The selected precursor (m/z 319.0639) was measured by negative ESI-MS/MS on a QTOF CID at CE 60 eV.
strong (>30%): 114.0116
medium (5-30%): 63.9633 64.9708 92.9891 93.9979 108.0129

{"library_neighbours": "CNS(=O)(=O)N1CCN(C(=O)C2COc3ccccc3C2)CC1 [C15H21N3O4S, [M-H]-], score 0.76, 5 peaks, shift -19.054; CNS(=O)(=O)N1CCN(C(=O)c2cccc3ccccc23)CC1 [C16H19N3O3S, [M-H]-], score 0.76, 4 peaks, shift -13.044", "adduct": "[M-H]-", "formula": "C11H17ClN4O3S", "precursor_ion": "C11H16ClN4O3S-", "smiles": "CNS(=O)(=O)N1CCN(C(=O)c2cc(Cl)cn2C)CC1"}
